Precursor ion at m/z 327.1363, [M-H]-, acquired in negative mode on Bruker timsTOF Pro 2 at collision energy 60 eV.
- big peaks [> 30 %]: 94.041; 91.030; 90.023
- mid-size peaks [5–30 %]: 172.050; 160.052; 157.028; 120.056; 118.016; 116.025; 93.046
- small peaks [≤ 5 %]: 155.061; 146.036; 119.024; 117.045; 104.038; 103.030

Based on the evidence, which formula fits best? C16H17FN6O
Give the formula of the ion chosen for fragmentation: C16H16FN6O-
Label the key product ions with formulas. 160.052 C8H6N3O-, 94.041 C4H4N3-, 91.030 C5H3N2-
Propose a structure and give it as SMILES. FC1CC(CN(C)C(=O)c2c[nH]c(C#N)c2)N(c2ccncn2)C1
Name: 5-cyano-N-{[(2S,4S)-4-fluoro-1-(pyrimidin-4-yl)pyrrolidin-2-yl]methyl}-N-methyl-1H-pyrrole-3-carboxamide
